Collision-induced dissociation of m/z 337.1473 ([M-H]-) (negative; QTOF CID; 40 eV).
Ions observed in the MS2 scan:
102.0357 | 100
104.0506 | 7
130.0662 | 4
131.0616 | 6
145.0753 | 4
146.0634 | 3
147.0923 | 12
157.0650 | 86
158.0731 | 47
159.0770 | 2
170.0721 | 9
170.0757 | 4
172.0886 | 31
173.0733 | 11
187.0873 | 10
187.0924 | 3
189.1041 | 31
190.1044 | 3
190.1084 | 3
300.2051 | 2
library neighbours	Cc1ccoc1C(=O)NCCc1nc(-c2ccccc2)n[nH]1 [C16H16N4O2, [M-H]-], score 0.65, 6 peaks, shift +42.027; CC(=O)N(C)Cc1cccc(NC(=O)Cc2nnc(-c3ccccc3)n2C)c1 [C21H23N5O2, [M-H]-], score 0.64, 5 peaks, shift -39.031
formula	C19H19FN4O
fragments	172.0886 C10H10N3-, 170.0721 C10H8N3-, 130.0662 C9H8N-
groups	amide; benzene ring; aryl fluoride
smiles	c1(CCNC(=O)Cn2nc(C)nc2-c2ccccc2)ccc(F)cc1
